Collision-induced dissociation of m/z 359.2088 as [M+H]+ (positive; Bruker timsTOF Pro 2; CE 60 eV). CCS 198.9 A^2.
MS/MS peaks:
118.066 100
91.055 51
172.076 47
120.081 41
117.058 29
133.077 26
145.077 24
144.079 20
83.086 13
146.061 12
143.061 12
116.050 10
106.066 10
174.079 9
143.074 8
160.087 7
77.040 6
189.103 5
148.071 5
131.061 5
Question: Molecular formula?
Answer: C19H26N4O3
Question: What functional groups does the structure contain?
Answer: amide, alcohol, aniline nitrogen, benzene ring
Question: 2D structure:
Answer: Cc1c(NCc2noc(C3CCCCC3)n2)cccc1C(=O)NCCO
